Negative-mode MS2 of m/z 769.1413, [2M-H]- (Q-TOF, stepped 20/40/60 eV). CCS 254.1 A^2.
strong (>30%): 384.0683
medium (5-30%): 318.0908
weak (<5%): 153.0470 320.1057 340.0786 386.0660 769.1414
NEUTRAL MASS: 385.0751
FORMULA: C17H20ClNO5S
PRECURSOR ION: C34H39Cl2N2O10S2-
FRAGMENTS: 384.0683 C17H19ClNO5S-; 340.0786 C16H19ClNO3S-; 320.1057 C17H19ClNO3-; 318.0908 C17H17ClNO3-
SMILES: CC(C)(C(=O)N1CC2(C1)C(C(=O)O)CCS2(=O)=O)c1ccccc1Cl
